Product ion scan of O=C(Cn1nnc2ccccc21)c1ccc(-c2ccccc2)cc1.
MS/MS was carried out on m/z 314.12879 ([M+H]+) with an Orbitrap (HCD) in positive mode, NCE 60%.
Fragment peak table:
167.08540 100 C13H11+
152.06187 12 C12H8+
165.06984 11 C13H9+
166.07771 4 C13H10+
181.06477 2 C13H9O+
